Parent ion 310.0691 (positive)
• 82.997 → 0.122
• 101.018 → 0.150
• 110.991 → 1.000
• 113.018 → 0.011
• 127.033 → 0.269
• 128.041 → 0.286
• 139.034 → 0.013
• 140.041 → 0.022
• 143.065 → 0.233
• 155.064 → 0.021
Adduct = [M+H]+
Candidate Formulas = C8H10F3N7OS (-0.5 ppm), C9H18ClF2NO4S (+1.7 ppm), C7H17F2N3O4S2 (-3.3 ppm), C13H15N3O2S2 (+4.1 ppm), C10H17ClN3O4P (-8.7 ppm); 70 CHNOPSFCl formulas within 10 ppm
Formula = C13H15N3O2S2
Fragments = 128.041 C5H8N2S+, 127.033 C5H7N2S+, 110.991 C5H3OS+
Smiles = CC(C)c1cnc(NC(=O)CNC(=O)c2ccsc2)s1
Name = N-[5-(propan-2-yl)-1,3-thiazol-2-yl]-2-[(thiophen-3-yl)formamido]acetamide
Instrument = Bruker timsTOF Pro 2
Collision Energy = 60 eV
